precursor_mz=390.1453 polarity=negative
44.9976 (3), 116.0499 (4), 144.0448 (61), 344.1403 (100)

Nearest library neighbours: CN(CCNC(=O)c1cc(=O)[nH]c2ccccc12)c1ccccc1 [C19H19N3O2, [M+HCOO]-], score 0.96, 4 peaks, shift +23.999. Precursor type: [M+HCOO]-. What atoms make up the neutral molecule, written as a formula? C21H19N3O2. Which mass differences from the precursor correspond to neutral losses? CH2O2 (formic acid from the adduct) to 344.1403. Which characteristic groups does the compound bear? amide; benzene ring; pyridine; indole. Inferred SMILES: Cn1cc(CCNC(=O)c2cc(=O)[nH]c3ccccc23)c2ccccc21. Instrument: Orbitrap ID-X, MSn scans merged into one pseudo-MS2. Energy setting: merged NCE 15/20/40/60.
